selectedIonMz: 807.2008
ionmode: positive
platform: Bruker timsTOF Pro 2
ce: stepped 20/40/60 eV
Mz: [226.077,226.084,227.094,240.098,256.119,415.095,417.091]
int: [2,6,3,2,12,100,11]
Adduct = [2M+Na]+
Neutral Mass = 392.1058
Formula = C20H22Cl2N2O2
Rdbe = 10
Groups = amide, primary amine, benzene ring, pyrrolidine, aryl chloride
Smiles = CC1(CN)CCN(C(=O)c2ccccc2OCc2ccc(Cl)cc2Cl)C1
